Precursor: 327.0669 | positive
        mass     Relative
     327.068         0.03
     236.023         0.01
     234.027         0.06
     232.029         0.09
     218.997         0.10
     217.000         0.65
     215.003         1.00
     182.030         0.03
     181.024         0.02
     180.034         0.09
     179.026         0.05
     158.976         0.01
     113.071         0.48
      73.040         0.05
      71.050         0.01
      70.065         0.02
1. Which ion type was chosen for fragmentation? [M+H]+
2. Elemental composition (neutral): C15H16Cl2N2O2
3. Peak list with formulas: 232.029 C10H12Cl2NO+; 215.003 C10H9Cl2O+; 113.071 C5H9N2O+
4. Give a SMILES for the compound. C#CCCNC(=O)NC1CCCOc2c1ccc(Cl)c2Cl
5. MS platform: Bruker timsTOF Pro 2
6. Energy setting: 20 eV
7. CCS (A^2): 172.1
